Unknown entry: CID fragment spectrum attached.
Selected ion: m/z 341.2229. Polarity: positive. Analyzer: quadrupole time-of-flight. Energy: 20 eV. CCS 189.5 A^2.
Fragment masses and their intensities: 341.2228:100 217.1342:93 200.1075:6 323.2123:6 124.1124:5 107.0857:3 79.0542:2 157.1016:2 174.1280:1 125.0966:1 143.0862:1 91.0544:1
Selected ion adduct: [M+H]+. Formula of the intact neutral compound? C21H28N2O2. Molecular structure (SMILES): O=C(NC1CCOC12CCCC2)N1CC2CC(c3ccccc3)C2C1.
